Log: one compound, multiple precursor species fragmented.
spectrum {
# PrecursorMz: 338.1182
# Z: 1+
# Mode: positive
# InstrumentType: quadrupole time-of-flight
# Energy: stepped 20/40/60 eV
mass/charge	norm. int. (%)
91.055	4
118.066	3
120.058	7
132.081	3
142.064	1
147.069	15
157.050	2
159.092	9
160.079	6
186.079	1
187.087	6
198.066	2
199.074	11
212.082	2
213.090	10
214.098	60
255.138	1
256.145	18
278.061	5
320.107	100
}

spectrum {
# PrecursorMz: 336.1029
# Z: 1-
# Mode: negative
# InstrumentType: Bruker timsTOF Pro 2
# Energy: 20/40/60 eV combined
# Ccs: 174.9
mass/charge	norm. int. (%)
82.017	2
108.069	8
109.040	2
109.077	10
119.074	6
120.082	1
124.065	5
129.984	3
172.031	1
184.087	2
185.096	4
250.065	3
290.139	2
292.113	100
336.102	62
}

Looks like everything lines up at 337.1109 from 338.1182 as [M+H]+; 337.1102 from 336.1029 as [M-H]- neutral.
{"formula": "C15H19N3O4S", "fragments": "from the [M-H]- precursor, 292.113 C14H18N3O2S-; 129.984 C3H2N2O2S-; 119.074 C8H9N-; 109.077 C6H9N2-", "smiles": "Cc1cc(C)c(C(=O)O)c(NS(=O)(=O)c2cn(C(C)C)cn2)c1"}
